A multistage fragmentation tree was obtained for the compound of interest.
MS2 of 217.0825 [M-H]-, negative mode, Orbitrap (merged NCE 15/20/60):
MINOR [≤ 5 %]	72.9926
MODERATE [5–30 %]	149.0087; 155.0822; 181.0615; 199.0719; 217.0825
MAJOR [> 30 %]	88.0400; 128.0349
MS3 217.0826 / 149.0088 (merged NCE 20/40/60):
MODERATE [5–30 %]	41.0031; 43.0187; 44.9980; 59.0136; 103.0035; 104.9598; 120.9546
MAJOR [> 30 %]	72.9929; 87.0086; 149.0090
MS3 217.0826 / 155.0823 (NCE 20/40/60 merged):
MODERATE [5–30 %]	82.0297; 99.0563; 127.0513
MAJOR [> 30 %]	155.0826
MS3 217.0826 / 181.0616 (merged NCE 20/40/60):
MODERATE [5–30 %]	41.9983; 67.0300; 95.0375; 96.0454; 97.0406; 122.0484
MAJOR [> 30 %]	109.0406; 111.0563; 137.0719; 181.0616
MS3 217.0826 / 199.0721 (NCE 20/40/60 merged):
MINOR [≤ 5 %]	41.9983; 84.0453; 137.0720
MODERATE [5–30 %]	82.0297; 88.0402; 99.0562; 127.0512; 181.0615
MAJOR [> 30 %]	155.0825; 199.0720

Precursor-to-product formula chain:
C8H13N2O5-, minus CH2O3 gives C7H11N2O2-
C8H13N2O5-, minus H4O2 gives C8H9N2O3-
C8H13N2O5-, minus H2O gives C8H11N2O4-
1. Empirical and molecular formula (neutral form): C8H14N2O5
2. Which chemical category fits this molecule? Carboxylic acids and derivatives / Amino acids, peptides, and analogues
3. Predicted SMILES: CC(NC(=O)CCC(N)C(=O)O)C(=O)O
4. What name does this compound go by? Gamma-Glutamylalanine
